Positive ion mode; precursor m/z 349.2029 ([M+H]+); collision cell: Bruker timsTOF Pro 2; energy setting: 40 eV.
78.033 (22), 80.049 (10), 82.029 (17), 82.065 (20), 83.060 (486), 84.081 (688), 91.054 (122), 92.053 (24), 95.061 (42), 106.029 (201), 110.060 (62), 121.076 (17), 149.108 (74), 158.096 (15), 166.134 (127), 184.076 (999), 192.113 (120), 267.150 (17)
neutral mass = 348.1950
formula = C21H24N4O
diagnostic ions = 91.054 = benzyl/tropylium; 84.081 = tetrahydropyridinium (piperidine type)
rdbe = 12
groups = amide; benzene ring; piperidine; pyrazole
smiles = c1cnn(C)c1C1CCCCN1C(=O)c1ccc(Cc2ccccc2)[nH]1
